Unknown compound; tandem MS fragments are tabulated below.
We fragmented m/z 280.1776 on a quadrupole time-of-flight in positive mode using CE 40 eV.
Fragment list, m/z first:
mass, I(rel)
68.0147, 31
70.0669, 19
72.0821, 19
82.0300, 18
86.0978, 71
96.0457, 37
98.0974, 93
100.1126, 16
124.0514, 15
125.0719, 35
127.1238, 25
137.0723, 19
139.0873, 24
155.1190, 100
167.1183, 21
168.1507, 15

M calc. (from [M+H]+): 280.1776 - 1.0073 = 279.1703 Da
Candidates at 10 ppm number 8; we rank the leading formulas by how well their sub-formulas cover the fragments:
C13H21N5O2 +2.9 ppm, 100%
C10H22FN5O3 -1.2 ppm, 80%
C8H22ClN9 +5.9 ppm, 68%
C11H26N3O3P -3.1 ppm, 64%
C10H25N5O2S -9.2 ppm, 64%
Fragment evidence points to C13H21N5O2; deviation +2.9 ppm, 6 rings plus double bonds.
Main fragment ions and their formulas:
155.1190 C8H15N2O+, loss of C5H7N3O
127.1238 C7H15N2+, loss of C6H7N3O2
125.0719 C6H9N2O+, loss of C7H13N3O
98.0974 C6H12N+, loss of C7H10N4O2
96.0457 C5H6NO+, loss of C8H16N4O
86.0978 C5H12N+, loss of C8H10N4O2
68.0147 C3H2NO+, loss of C10H20N4O
The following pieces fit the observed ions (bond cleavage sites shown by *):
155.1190 *N1CCCN(CCC)C(=O)C1
125.0719 *CN1CCCN(*)CC1=O
98.0974 *CCCN(*)CCC
86.0978 *CCN(*)CCC
Spectrum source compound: CCCN1CCCN(C(=O)c2cnnn2CC)CC1=O, C13H21N5O2.
